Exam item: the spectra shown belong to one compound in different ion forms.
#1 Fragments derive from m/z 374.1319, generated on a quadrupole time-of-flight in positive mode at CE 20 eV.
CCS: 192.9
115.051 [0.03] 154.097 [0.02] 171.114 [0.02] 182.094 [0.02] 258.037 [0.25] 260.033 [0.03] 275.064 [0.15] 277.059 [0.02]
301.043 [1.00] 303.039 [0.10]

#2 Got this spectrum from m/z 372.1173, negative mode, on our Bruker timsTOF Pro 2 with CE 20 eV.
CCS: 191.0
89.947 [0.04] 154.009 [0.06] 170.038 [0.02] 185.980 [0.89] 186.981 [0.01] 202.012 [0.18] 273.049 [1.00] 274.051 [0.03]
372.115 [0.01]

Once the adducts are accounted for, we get 373.1246 from 374.1319 as [M+H]+; 373.1246 from 372.1173 as [M-H]-.
- What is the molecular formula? C14H23N5O3S2
- For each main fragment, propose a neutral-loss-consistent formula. from the [M+H]+ precursor, 301.043 C10H13N4O3S2+; 275.064 C9H15N4O2S2+; 258.037 C9H12N3O2S2+; 115.051 C4H7N2O2+
- Deduced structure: CC(Sc1nnc(N2CCOCC2)s1)C(=O)NC(=O)NC(C)(C)C
